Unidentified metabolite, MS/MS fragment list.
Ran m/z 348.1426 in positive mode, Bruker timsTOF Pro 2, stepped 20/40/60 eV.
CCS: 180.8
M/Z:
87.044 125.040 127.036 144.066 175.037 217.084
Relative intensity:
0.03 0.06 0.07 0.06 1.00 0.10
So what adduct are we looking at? [M+H]+
Formula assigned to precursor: C16H21F3NO4+
Determine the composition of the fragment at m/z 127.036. C7H5F2+
Interpret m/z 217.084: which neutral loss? C5H9NO3
Molecular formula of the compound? C16H20F3NO4
Which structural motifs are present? amide; benzene ring; trifluoromethyl
Annotation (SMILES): CC(C)Oc1ccc(CNC(=O)C2COCCO2)c(C(F)(F)F)c1
